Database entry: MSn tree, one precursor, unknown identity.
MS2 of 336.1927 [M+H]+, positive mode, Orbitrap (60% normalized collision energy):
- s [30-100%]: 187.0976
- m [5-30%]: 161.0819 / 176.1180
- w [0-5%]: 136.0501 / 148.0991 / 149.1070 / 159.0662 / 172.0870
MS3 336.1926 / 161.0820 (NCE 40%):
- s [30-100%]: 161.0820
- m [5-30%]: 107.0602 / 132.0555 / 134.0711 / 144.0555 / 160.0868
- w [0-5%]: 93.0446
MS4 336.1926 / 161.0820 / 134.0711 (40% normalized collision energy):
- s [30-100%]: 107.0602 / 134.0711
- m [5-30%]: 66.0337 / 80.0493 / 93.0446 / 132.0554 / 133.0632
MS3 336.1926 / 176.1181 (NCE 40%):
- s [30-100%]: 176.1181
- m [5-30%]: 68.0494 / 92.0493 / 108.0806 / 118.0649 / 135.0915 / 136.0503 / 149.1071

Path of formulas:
C18H22N7+, minus C10H13N3 gives C8H9N4+, minus CHN gives C7H8N3+
C18H22N7+, minus C8H8N4 gives C10H14N3+
formula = C18H21N7
smiles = Cc1nc(C2CC2)cc(N2CCN(c3nccn4nccc34)CC2)n1
